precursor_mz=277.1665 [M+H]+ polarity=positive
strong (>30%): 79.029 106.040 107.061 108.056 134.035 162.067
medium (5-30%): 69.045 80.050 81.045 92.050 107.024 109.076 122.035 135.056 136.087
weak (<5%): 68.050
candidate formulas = C14H20N4O2 (+2.2 ppm), C14H28OS2 (+3.9 ppm), C9H20F4N4O (+6.9 ppm); 8 CHNOPSFCl formulas within 10 ppm
formula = C14H20N4O2
groups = methoxy; urea; pyrimidine
smiles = COC1(CNC(=O)Nc2cnc(C3CC3)nc2)CCC1
instrument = Bruker timsTOF Pro 2
collision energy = 60 eV
ccs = 170.4
